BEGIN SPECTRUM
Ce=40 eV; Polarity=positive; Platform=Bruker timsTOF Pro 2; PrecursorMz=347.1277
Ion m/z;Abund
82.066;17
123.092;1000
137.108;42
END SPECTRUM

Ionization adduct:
[M+H]+
Neutral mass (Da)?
346.1197
Proposed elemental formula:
C17H19ClN4O2
Annotate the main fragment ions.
137.108 C8H13N2+, 123.092 C7H11N2+
Q: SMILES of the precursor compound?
COc1c(Cl)cccc1-c1noc(CCc2c(C)nn(C)c2C)n1
